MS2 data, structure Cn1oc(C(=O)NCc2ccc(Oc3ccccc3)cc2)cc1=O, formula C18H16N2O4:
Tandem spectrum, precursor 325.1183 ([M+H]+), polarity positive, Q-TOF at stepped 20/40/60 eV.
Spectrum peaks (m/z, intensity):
77.039	13 (C6H5+)
107.050	8 (C7H7O+)
129.070	5
153.070	11 (C12H9+)
154.077	7 (C12H10+)
155.086	24 (C12H11+)
183.081	100 (C13H11O+)
325.119	16 (C18H17N2O4+)
CCS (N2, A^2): 193.0
